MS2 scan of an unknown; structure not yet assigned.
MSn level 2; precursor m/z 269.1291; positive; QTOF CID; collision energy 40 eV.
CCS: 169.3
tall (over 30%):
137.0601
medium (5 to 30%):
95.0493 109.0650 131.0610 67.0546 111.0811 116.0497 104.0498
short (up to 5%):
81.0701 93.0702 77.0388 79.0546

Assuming [M+H]+, what neutral mass results? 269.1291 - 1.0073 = 268.1218 Da.
19 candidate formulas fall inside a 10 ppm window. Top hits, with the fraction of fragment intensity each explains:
C13H17FN2O3 -1.9 ppm, 100%
C7H18FN6O2P +2.0 ppm, 96%
C16H16N2O2 +2.4 ppm, 100%
C14H21O3P -3.8 ppm, 87%
Equal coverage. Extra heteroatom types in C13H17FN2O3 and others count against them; C16H16N2O2 stands (+2.4 ppm, RDBE 10).
Main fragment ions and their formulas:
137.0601 C8H9O2+, loss of C8H8N2
131.0610 C8H7N2+, loss of C8H10O2
116.0497 C8H6N+, loss of C8H11NO2
111.0811 C7H11O+, loss of C9H6N2O
109.0650 C7H9O+, loss of C9H8N2O
104.0498 C7H6N+, loss of C9H11NO2
95.0493 C6H7O+, loss of C10H10N2O
81.0701 C6H9+, loss of C10H8N2O2
67.0546 C5H7+, loss of C11H10N2O2
Taken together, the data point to N-[4-(cyanomethyl)phenyl]-2,4,5-trimethylfuran-3-carboxamide (C16H16N2O2; Cc1oc(C)c(C(=O)Nc2ccc(CC#N)cc2)c1C).
